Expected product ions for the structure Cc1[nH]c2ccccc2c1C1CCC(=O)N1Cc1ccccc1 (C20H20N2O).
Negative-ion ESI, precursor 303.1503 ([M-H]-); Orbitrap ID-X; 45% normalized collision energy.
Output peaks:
|Product m/z|relative abundance|Annotation|
|:---|:---|:---|
|130.0657|5|C9H8N-|
|142.0656|7|C10H8N-|
|168.0814|8|C12H10N-|
|169.0888|6|C12H11N-|
|170.0965|100|C12H12N-|
|196.0764|5|C13H10NO-|
|303.1491|19|C20H19N2O-|
